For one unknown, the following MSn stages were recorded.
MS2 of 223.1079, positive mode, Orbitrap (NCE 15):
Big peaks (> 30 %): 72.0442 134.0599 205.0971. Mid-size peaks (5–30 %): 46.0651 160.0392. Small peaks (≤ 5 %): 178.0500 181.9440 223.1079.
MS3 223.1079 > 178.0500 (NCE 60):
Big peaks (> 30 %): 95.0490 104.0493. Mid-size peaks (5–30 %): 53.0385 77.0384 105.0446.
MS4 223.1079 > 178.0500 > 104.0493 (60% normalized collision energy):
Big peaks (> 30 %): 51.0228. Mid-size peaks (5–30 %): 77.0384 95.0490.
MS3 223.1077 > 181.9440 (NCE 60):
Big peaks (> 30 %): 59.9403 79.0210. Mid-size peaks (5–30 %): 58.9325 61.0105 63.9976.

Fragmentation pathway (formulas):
C11H15N2O3+ -(C2H7N)-> C9H8NO3+ -(C2H2O3)-> C7H6N+
ADDUCT: [M+H]+
FORMULA: C11H14N2O3
SMILES: Cc1ccc(NC(=O)N(C)C)c(C(=O)O)c1
NAME: 2-[(dimethylcarbamoyl)amino]-5-methylbenzoic acid
